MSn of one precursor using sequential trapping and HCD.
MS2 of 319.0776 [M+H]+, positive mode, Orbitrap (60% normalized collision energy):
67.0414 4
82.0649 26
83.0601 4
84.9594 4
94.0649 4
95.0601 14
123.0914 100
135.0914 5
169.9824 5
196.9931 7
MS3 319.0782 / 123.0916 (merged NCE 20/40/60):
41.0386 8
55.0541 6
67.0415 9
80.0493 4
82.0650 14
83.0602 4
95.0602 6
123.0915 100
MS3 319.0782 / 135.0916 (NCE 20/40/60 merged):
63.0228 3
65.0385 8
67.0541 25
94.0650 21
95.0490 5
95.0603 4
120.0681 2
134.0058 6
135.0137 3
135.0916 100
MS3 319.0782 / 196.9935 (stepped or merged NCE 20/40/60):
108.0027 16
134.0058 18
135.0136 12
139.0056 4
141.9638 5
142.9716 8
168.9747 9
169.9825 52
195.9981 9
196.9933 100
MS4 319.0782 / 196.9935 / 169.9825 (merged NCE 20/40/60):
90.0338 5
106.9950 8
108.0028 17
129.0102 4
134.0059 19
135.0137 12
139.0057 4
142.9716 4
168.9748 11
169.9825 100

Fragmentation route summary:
C15H16ClN4S+, minus C8H5ClN2S gives C7H11N2+
C15H16ClN4S+, minus C7H5ClN2S gives C8H11N2+
C15H16ClN4S+, minus C7H10N2 gives C8H6ClN2S+, minus CHN gives C7H5ClNS+
Write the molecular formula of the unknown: C15H15ClN4S. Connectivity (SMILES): Cc1nccn1CC1CN(c2nc3ccc(Cl)cc3s2)C1.
